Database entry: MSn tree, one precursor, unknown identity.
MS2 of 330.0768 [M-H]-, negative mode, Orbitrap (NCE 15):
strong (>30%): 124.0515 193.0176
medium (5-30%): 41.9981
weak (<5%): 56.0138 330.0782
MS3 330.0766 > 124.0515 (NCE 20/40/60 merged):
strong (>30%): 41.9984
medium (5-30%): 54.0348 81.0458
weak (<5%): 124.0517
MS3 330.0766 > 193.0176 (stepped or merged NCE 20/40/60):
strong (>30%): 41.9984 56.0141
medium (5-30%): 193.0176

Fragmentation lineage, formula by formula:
C15H13ClN5O2- -(C10H7ClN2O)-> C5H6N3O-
C15H13ClN5O2- -(C6H7N3O)-> C9H6ClN2O-
Which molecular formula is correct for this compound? C15H14ClN5O2. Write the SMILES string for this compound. Cn1nccc1C(=O)NCCc1nc(-c2cccc(Cl)c2)no1.
